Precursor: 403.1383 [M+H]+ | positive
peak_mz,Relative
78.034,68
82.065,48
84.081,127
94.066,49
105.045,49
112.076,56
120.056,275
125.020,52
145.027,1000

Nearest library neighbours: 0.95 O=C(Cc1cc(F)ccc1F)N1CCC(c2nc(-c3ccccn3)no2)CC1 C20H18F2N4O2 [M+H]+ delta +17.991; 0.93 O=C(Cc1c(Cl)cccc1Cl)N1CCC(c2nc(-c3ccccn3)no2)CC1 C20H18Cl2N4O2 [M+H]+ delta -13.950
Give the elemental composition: C20H17F3N4O2
Formula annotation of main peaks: 145.027 C7H4F3+; 84.081 C5H10N+; 78.034 C5H4N+
Notable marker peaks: 84.081 = tetrahydropyridinium (piperidine type)
Annotation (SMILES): O=C(Cc1cc(F)c(F)cc1F)N1CCC(c2nc(-c3ccccn3)no2)CC1
MS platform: Bruker timsTOF Pro 2
Energy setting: 60 eV
Collision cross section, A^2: 174.9
